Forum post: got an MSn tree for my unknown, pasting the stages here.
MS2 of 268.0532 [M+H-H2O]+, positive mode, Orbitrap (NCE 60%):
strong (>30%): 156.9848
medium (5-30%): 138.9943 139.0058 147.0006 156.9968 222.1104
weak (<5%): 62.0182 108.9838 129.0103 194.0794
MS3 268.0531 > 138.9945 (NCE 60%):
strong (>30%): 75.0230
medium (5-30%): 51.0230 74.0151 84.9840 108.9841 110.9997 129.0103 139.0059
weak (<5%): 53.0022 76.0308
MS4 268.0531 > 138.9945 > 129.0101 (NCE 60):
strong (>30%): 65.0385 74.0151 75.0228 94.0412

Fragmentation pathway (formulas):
C13H12ClFNO2+ -(C6H8FNO)-> C7H4ClO+
{"formula": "C13H13ClFNO3", "smiles": "O=C(O)C1CCCN(C(=O)c2c(F)cccc2Cl)C1"}
